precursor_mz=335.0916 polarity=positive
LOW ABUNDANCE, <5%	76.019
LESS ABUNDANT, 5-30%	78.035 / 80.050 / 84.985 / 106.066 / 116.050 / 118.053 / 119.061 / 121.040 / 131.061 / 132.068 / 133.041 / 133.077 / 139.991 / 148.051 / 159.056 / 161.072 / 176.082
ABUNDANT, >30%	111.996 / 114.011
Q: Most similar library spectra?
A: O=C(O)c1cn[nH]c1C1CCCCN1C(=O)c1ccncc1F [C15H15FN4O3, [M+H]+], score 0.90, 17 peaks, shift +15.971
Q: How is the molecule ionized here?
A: [M+H]+
Q: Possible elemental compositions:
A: C12H24ClFO3S2 (+1.1 ppm), C15H15ClN4O3 (+3.2 ppm), C14H15N4O4P (+3.7 ppm), C12H25Cl2O4P (-7.3 ppm); 100 CHNOPSFCl formulas within 10 ppm
Q: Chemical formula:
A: C15H15ClN4O3
Q: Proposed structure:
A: O=C(O)c1cn[nH]c1C1CCCCN1C(=O)c1ccncc1Cl
Q: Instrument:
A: Bruker timsTOF Pro 2
Q: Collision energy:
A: 60 eV
Q: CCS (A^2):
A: 172.9
